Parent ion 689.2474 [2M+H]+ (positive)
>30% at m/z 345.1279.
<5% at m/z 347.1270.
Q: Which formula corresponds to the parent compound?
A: C18H20N2O3S
Q: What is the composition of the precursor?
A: C36H41N4O6S2+
Q: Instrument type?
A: Bruker timsTOF Pro 2
Q: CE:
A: 20 eV
Q: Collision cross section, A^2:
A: 258.6
